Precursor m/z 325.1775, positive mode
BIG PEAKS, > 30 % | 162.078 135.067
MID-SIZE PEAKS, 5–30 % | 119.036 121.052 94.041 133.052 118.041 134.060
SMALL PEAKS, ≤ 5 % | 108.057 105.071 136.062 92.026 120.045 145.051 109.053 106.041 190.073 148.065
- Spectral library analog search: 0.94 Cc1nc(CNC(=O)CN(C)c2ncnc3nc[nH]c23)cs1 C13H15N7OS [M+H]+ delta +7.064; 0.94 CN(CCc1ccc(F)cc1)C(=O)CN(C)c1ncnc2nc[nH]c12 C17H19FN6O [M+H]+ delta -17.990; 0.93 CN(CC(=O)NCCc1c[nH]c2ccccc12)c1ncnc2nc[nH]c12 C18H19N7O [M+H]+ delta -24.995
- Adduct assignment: [M+H]+
- Formulas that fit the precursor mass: C17H20N6O (+1.1 ppm), C13H25FN2O6 (+1.7 ppm), C13H28N2O5S (-5.1 ppm); 33 CHNOPSFCl formulas within 10 ppm
- Which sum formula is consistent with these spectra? C17H20N6O
- To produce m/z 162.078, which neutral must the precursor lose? C10H13NO
- Notable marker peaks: 136.062 = protonated adenine
- Sum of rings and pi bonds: 11
- Connectivity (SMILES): CN(CCc1ccccc1)C(=O)CN(C)c1ncnc2nc[nH]c12
- Which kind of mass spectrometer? Bruker timsTOF Pro 2
- Which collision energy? 60 eV
- CCS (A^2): 250.7
